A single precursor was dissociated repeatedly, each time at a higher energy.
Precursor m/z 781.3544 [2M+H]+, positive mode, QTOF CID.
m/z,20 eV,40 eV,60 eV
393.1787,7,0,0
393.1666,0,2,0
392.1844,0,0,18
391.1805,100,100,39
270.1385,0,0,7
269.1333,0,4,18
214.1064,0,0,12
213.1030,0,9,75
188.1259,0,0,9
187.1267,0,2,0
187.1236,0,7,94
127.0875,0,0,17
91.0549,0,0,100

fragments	213.1030 C13H13N2O+; 187.1236 C12H15N2+; 127.0875 C6H11N2O+; 91.0549 C7H7+
formula	C19H26N4O3S
smiles	CCc1c(C(=O)NCC2CCCN2S(C)(=O)=O)cnn1Cc1ccccc1
